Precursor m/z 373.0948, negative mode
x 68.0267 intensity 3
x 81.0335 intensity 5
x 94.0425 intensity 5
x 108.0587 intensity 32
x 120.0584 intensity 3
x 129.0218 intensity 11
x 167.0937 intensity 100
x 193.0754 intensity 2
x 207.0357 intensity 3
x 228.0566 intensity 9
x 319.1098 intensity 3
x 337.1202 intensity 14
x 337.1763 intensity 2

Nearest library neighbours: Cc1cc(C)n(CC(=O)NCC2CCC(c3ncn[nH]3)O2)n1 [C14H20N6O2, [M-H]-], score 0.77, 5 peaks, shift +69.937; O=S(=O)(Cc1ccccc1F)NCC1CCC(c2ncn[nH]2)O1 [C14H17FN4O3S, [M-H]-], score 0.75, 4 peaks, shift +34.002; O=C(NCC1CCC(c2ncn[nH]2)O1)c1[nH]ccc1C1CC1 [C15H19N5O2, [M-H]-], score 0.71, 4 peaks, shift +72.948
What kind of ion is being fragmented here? [M+Cl]-
Which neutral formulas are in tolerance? C14H19ClN6O2 (-1.2 ppm), C10H20FN6O4P (-4.0 ppm), C19H24ClFS (-5.1 ppm), C16H19FN2O5 (-7.1 ppm), C7H21F3N8S2 (-8.5 ppm); 69 CHNOPSFCl formulas within 10 ppm
So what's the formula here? C14H19ClN6O2
Precursor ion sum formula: C14H19Cl2N6O2-
Interpreted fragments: 337.1202 C14H18ClN6O2-; 167.0937 C7H11N4O-; 129.0218 C5H6ClN2-; 81.0335 C5H5O-; 68.0267 C2H2N3-
From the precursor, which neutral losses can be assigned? ClH (hydrogen chloride) to 337.1202
Name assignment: 2-(4-chloro-3,5-dimethyl-1H-pyrazol-1-yl)-N-{[(2R,5S)-5-(1H-1,2,4-triazol-5-yl)oxolan-2-yl]methyl}acetamide
Predicted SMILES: Cc1nn(CC(=O)NCC2CCC(c3ncn[nH]3)O2)c(C)c1Cl
Instrument: Bruker timsTOF Pro 2
Which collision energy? 40 eV
Collision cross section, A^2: 187.6
